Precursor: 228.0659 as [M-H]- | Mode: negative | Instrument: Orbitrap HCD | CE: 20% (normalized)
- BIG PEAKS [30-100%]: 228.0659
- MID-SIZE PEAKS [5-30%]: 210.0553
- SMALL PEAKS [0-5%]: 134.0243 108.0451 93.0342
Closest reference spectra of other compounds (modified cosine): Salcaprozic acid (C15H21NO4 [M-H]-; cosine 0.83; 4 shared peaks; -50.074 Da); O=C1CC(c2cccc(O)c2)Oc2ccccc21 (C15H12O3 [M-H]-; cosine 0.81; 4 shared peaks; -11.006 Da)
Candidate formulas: C11H13F2NS (-2.2 ppm), C8H11F4NO2 (+2.6 ppm), C13H11NO3 (-3.1 ppm), C6H8FN7O2 (+3.6 ppm); 7 CHNOPSFCl formulas within 5 ppm
Assigned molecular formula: C13H11NO3
Which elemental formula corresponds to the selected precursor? C13H10NO3-
Groups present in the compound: amide, phenol, benzene ring
Deduced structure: O=C(Nc1ccc(O)cc1)c1ccccc1O
Which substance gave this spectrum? osalmid
